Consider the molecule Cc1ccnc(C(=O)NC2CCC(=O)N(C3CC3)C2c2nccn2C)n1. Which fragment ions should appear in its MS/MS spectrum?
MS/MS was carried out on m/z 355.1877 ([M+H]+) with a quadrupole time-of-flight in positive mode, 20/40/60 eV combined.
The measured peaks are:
83.0613;94 93.0453;412 95.0609;179 133.0766;172 161.0721;181 176.0826;486 204.0774;568 213.1141;90 218.1294;286 252.1251;103 255.1251;172 298.1305;689 337.1778;455 355.1884;999
